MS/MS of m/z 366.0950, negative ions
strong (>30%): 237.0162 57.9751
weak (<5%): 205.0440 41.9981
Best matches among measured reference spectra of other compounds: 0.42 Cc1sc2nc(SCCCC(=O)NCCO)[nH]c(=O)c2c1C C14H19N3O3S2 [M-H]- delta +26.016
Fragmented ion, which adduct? [M-H]-
Formula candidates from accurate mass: C16H21N3O3S2 (-0.4 ppm), C14H21ClF2N3O2P (-1.4 ppm), C13H22NO9P (-2.6 ppm); 59 CHNOPSFCl formulas within 5 ppm
Suggest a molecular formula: C16H21N3O3S2
Give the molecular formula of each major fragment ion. 237.0162 C10H9N2OS2-
Detected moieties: amide, alcohol, thioether, thiophene, pyrimidine
Resolved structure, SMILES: O=C(CCCSc1nc2sc3c(c2c(=O)[nH]1)CCCC3)NCCO
Instrument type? Orbitrap ID-X
CE: NCE 60
